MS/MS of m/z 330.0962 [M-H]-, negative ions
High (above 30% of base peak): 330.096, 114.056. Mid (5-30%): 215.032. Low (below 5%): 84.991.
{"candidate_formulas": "C15H16F3NO4 (+1.0 ppm), C9H18FN3O9 (+2.3 ppm), C12H26ClNO3S2 (-2.4 ppm), C16H17F4NS (+5.1 ppm); 64 CHNOPSFCl formulas within 10 ppm", "formula": "C15H16F3NO4", "smiles": "O=C(O)C1CCCN1C(=O)CCc1ccccc1OC(F)(F)F", "instrument": "Bruker timsTOF Pro 2", "collision_energy": "20 eV", "ccs": "172.5"}
